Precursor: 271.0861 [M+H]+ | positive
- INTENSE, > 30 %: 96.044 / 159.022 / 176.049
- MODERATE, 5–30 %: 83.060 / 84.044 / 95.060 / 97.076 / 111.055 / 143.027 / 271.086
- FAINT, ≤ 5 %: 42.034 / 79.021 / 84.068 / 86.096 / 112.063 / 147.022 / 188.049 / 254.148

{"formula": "C10H14N4O3S", "precursor_ion": "C10H15N4O3S+", "smiles": "Cc1nn(C)cc1S(=O)(=O)NCc1ocnc1C", "instrument": "Orbitrap ID-X", "collision_energy": "NCE 30%"}
